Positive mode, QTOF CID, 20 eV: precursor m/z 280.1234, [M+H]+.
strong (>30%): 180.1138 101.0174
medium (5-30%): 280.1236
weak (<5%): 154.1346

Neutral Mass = 279.1154
Candidate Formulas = C12H17N5OS (+2.7 ppm), C9H15F6N3 (-3.2 ppm), C17H14FN3 (-3.8 ppm), C11H21NO5S (+7.5 ppm); 21 CHNOPSFCl formulas within 10 ppm
Formula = C12H17N5OS
Precursor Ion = C12H18N5OS+
Fragments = 180.1138 C9H14N3O+, 154.1346 C8H16N3+, 101.0174 C3H5N2S+
Smiles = CC(C)(C)Cc1cc(NC(=O)Nc2nccs2)n[nH]1
